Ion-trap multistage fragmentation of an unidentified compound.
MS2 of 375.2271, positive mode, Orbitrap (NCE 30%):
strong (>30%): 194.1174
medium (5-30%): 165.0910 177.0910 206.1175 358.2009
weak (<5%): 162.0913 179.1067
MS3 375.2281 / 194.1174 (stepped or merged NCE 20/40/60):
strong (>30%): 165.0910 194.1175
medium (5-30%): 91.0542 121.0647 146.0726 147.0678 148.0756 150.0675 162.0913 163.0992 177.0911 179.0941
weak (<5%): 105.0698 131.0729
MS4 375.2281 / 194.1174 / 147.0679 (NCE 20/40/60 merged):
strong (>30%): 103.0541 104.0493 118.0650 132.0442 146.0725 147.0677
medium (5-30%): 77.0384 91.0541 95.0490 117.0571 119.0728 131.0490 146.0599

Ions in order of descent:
C21H31N2O4+, minus C10H15NO2 gives C11H16NO2+, minus C2H7O gives C9H9NO+
Which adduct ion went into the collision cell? [M+H]+. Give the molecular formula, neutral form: C21H30N2O4. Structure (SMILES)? COc1cc(CCN)c(Cc2cc(OC)c(OC)cc2CCN)cc1OC.
